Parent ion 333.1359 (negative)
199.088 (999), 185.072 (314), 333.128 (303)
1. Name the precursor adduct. [M-H]-
2. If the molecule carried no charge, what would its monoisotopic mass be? 334.1430
3. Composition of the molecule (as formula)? C19H18N4O2
4. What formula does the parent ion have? C19H17N4O2-
5. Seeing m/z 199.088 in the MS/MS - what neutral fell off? C7H6N2O
6. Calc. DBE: 13
7. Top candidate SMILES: C(C(=O)NCc1ccncc1)n1cnc(-c2ccc(C)cc2)cc1=O
8. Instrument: Orbitrap ID-X
9. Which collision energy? NCE 30%
